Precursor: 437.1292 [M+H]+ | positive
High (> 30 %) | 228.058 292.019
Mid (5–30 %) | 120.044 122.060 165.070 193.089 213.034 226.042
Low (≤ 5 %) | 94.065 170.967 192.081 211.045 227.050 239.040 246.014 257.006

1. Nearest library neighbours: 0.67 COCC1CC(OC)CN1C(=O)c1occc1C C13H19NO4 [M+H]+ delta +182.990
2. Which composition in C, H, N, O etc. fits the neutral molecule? C21H25ClN2O4S
3. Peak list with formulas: 292.019 C14H11ClNO2S+, 246.014 C13H9ClNS+, 228.058 C14H11ClN+, 226.042 C14H9ClN+, 192.081 C14H10N+, 170.967 C7H4ClOS+, 165.070 C13H9+
4. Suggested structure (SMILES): CN1c2ccccc2C(NCCCCCCC(=O)O)c2ccc(Cl)cc2S1(=O)=O
5. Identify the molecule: Tianeptine
6. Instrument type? Orbitrap ID-X, MSn scans merged into one pseudo-MS2
7. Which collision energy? stepped or merged NCE 15/20/40/60
